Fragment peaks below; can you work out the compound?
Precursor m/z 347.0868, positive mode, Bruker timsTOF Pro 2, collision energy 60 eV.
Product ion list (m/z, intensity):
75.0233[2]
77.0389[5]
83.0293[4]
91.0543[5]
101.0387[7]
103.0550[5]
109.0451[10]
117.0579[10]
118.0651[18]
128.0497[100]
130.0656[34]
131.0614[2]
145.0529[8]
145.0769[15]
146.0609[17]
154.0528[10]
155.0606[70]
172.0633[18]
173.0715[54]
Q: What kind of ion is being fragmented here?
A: [M+H]+
Q: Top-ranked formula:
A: C17H15FN2O3S
Q: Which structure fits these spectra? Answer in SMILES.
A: Cc1ccc(F)c(S(=O)(=O)NCc2cc(=O)[nH]c3ccccc23)c1
